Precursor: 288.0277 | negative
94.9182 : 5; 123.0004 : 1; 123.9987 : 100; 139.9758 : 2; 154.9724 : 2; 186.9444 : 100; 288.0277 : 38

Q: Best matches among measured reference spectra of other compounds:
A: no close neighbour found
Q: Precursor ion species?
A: [M-H]-
Q: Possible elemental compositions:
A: C15H6F3NO2 (-0.3 ppm), C6H13Cl2N5O4 (+1.8 ppm), C10H4FN7O3 (-3.4 ppm), C11H16NO2PS2 (-3.6 ppm), C18H5F2NO (+3.7 ppm); 26 CHNOPSFCl formulas within 5 ppm
Q: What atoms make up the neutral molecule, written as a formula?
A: C11H16NO2PS2
Q: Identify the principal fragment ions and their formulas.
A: 186.9444 C6H4OPS2-; 94.9182 PS2-
Q: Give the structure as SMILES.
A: COc1ccc(P(=S)(S)N2CCOCC2)cc1
Q: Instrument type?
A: Orbitrap ID-X, MSn scans merged into one pseudo-MS2
Q: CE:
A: stepped or merged NCE 20/40/45/60
